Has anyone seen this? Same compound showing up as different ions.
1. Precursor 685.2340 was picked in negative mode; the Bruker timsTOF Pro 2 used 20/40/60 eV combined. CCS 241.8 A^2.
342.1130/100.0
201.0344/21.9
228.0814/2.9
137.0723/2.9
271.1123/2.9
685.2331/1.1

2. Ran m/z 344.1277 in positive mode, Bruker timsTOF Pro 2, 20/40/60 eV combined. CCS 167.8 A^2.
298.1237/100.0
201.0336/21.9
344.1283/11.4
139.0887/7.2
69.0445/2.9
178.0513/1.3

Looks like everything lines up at 343.1206 from 685.2340 as [2M-H]-; 343.1204 from 344.1277 as [M+H]+ neutral.
- Molecular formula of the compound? C14H21N3O5S
- Major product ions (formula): from the [M+H]+ precursor, 298.1237 C13H20N3O3S+; 201.0336 C7H9N2O3S+
- Elucidated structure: CC1(C)CCN(S(=O)(=O)c2cnn(C3CCOC3)c2)C1C(=O)O
